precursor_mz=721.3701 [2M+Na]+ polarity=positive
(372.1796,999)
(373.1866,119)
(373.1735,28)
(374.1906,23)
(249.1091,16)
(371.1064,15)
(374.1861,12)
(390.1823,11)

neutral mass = 349.1903
formula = C20H23N5O
fragments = 372.1796 C20H23N5NaO+
instrument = Bruker timsTOF Pro 2
collision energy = 40 eV
ccs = 280.1
